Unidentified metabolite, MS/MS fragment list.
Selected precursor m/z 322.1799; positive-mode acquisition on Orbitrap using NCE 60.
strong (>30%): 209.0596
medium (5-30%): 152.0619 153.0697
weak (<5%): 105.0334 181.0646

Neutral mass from [M+H]+: 322.1799 - 1.0073 = 321.1726 Da.
Of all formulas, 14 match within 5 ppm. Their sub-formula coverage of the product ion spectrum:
C13H24F5NO2 -0.3 ppm, 70%
C11H21F2N7O2 +0.4 ppm, 90%
C21H23NO2 -0.8 ppm, 100%
C12H25FN5O2P -1.1 ppm, 72%
Best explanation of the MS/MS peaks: C21H23NO2 (-0.8 ppm, RDBE 11).
Going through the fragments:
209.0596 C14H9O2+, loss of C7H15N
153.0697 C12H9+, loss of C9H15NO2
152.0619 C12H8+, loss of C9H16NO2
Substructure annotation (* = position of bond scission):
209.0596 *C(=O)c1ccccc1C(*)(O)c1ccccc1
The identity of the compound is CC1CCC(N2C(=O)c3ccccc3C2(O)c2ccccc2)CC1, formula C21H23NO2.
